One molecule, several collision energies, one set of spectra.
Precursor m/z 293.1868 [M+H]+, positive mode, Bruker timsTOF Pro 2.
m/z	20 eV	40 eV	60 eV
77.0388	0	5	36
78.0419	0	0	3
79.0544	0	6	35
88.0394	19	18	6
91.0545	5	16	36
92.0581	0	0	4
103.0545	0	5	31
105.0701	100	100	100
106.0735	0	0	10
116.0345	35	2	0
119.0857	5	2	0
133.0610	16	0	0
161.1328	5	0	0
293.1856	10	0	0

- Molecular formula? C16H24N2O3
- Which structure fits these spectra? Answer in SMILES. CCC(NC(=O)CNC(=O)OC)C(C)(C)c1ccccc1
